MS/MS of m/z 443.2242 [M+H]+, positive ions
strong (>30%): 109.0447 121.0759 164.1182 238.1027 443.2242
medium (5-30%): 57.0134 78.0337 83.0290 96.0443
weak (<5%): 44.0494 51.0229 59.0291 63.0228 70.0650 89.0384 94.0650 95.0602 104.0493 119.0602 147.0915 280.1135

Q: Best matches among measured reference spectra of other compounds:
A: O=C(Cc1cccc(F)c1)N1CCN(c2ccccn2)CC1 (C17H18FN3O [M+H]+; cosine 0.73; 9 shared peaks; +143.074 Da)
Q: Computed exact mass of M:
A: 442.2169
Q: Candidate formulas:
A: C27H27FN4O (+0.1 ppm), C19H34N6O2S2 (-3.5 ppm), C22H36ClN2O3P (+3.9 ppm); 67 CHNOPSFCl formulas within 5 ppm
Q: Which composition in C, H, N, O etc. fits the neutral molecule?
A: C27H27FN4O
Q: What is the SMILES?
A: O=C(CCc1cn(Cc2ccccc2F)c2ccccc12)N1CCN(c2ccccn2)CC1
Q: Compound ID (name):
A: 3-{1-[(2-FLUOROPHENYL)METHYL]-1H-INDOL-3-YL}-1-[4-(PYRIDIN-2-YL)PIPERAZIN-1-YL]PROPAN-1-ONE
Q: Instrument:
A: Orbitrap ID-X, MSn scans merged into one pseudo-MS2
Q: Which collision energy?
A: merged NCE 20/30/40/60
